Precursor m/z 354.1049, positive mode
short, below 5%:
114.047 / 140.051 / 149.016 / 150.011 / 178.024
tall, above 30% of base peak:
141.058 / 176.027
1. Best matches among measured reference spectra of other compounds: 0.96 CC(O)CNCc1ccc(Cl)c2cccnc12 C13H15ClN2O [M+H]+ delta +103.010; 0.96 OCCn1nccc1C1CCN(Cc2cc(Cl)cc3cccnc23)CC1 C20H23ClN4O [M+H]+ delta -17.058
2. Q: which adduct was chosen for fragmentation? [M+H]+
3. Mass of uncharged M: 353.0965
4. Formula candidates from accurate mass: C9H20ClN9S2 (+1.3 ppm), C16H20ClN3O2S (+3.3 ppm), C10H19N5O7S (-8.2 ppm); 96 CHNOPSFCl formulas within 10 ppm
5. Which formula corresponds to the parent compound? C16H20ClN3O2S
6. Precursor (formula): C16H21ClN3O2S+
7. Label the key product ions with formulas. 176.027 C10H7ClN+, 141.058 C10H7N+, 140.051 C10H6N+
8. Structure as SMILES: O=S(=O)(CCNCc1ccc(Cl)c2cccnc12)N1CCCC1
9. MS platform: Bruker timsTOF Pro 2
10. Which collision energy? 60 eV
11. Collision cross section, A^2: 178.4
